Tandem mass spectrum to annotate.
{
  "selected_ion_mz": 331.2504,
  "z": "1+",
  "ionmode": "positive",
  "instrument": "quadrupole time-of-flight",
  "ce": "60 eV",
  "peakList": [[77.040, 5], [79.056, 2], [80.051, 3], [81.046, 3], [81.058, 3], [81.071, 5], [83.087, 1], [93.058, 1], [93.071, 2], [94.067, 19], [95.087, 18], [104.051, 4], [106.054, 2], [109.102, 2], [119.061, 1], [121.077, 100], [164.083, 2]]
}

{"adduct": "[M+H]+", "formula": "C19H30N4O", "smiles": "O=C(NC1CCC2(CCCCC2)CC1)NC1CCc2cn[nH]c2C1"}
